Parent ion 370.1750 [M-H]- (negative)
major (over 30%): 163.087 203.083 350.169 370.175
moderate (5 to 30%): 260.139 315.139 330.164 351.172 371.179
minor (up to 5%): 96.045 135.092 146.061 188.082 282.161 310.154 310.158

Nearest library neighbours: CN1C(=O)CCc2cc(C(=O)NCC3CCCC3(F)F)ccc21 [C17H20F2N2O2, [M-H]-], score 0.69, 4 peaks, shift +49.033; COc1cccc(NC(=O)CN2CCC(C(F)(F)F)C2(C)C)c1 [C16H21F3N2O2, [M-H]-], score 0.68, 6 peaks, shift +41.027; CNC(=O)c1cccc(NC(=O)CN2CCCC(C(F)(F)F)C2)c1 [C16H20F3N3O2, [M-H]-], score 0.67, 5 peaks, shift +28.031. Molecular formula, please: C18H24F3N3O2. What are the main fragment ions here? 350.169 C18H22F2N3O2-, 330.164 C18H21FN3O2-, 315.139 C17H18FN3O2-, 203.083 C11H11N2O2-, 163.087 C9H11N2O-. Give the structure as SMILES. CC1(C)C(C(F)(F)F)CCN1CC(=O)Nc1cccc(C(=O)N(C)C)c1. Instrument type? Bruker timsTOF Pro 2. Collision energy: stepped 20/40/60 eV. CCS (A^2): 189.0.
